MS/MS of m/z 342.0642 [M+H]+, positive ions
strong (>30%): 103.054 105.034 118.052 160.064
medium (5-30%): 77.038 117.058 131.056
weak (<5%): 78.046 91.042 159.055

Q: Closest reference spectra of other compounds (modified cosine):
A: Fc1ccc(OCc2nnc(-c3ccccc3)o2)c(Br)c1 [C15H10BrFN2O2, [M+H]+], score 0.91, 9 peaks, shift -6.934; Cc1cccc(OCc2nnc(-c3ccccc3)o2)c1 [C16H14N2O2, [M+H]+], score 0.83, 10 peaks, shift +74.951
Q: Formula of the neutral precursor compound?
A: C17H12ClN3O3
Q: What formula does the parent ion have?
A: C17H13ClN3O3+
Q: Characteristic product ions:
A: 77.038 = phenyl
Q: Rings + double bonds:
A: 13
Q: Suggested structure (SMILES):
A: COc1cc(C#N)cc(Cl)c1OCc1nnc(-c2ccccc2)o1
Q: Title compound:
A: 3-chloro-5-methoxy-4-[(5-phenyl-1,3,4-oxadiazol-2-yl)methoxy]benzonitrile
Q: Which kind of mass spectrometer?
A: Bruker timsTOF Pro 2
Q: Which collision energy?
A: 40 eV
Q: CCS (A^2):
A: 180.8
